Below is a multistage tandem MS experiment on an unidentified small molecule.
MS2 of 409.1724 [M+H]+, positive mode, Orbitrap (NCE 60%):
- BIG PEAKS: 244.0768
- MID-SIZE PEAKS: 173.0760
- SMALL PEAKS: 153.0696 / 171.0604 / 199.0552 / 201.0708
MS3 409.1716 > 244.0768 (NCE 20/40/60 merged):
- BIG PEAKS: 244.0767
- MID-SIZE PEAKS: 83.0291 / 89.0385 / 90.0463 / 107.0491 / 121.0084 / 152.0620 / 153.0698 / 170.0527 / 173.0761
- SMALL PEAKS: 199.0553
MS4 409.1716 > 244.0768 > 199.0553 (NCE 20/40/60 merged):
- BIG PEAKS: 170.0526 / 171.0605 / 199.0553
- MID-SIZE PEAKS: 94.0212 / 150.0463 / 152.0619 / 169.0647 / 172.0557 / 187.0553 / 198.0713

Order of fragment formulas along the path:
C24H23F2N2O2+ -(C10H12FN)-> C14H11FNO2+ -(CH3NO)-> C13H8FO+
Q: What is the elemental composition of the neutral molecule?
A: C24H22F2N2O2
Q: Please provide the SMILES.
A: c1cc(CN2CCCC2c2cccc(F)c2)ccc1Oc1ccc(C(N)=O)cc1F
